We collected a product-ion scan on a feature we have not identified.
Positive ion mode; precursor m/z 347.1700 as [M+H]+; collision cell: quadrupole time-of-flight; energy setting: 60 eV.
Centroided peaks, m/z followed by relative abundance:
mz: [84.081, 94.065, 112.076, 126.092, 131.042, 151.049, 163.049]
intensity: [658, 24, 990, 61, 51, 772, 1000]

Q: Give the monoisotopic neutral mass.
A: 346.1617
Q: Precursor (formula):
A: C15H22F3N4O2+
Q: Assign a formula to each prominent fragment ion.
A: 163.049 C6H6F3N2+, 151.049 C5H6F3N2+, 126.092 C7H12NO+, 112.076 C6H10NO+, 84.081 C5H10N+
Q: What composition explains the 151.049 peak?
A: C5H6F3N2+
Q: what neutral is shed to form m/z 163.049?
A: C9H16N2O2
Q: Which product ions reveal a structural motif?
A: 84.081 = tetrahydropyridinium (piperidine type)
Q: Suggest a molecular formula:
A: C15H21F3N4O2
Q: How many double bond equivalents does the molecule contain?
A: 6
Q: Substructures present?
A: amide, piperidine, imidazole, trifluoromethyl
Q: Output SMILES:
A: CC(=O)N1CCCC(C(=O)N(C)Cc2nccn2CC(F)(F)F)C1
